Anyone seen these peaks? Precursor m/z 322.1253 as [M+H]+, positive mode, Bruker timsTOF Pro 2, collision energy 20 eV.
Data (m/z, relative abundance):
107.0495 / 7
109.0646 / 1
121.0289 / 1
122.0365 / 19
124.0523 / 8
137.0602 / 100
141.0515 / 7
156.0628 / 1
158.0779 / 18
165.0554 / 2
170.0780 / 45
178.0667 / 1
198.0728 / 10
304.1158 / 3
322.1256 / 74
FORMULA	C17H17F2NO3
SMILES	O=C(COc1ccccc1OC)NCCc1cc(F)cc(F)c1
